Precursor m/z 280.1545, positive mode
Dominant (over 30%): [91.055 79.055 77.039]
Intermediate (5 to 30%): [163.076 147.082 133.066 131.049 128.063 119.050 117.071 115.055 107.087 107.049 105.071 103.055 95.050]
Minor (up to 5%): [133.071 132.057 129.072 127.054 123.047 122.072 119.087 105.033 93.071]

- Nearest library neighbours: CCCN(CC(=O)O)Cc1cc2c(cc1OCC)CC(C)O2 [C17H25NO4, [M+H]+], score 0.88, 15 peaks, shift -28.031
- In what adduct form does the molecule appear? [M+H]+
- Neutral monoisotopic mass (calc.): 279.1471
- Elemental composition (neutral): C15H21NO4
- Top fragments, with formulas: 147.082 C10H11O+; 115.055 C9H7+; 103.055 C8H7+; 91.055 C7H7+; 77.039 C6H5+
- Identify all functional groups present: carboxylic acid, tertiary amine, benzene ring
- SMILES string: CCOc1cc2c(cc1CN(C)CC(=O)O)OC(C)C2
- Give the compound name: 2-{[(5-ethoxy-2-methyl-2,3-dihydro-1-benzofuran-6-yl)methyl](methyl)amino}acetic acid
- Which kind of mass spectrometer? Bruker timsTOF Pro 2
- Energy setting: 60 eV
- Collision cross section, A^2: 164.9
